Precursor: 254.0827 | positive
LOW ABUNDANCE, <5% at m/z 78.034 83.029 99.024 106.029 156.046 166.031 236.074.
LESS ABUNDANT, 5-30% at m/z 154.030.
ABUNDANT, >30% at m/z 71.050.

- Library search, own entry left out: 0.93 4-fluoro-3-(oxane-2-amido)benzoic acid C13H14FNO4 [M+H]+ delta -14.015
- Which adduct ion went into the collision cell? [M+H]+
- Mass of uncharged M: 253.0750
- Formula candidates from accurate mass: C12H12FNO4 (+1.5 ppm), C13H13F2NS (+6.9 ppm), C7H15N3O5S (+8.6 ppm); 19 CHNOPSFCl formulas within 10 ppm
- Neutral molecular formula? C12H12FNO4
- Determine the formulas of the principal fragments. 154.030 C7H5FNO2+, 106.029 C6H4NO+, 71.050 C4H7O+
- Mass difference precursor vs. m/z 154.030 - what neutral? C5H8O2
- Calc. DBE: 7
- Compound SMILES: O=C(O)c1ccc(F)c(NC(=O)C2CCCO2)c1
- What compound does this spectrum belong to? 4-fluoro-3-[(2S)-oxolane-2-amido]benzoic acid
- Instrument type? Bruker timsTOF Pro 2
- Which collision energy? stepped 20/40/60 eV
- CCS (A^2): 156.4
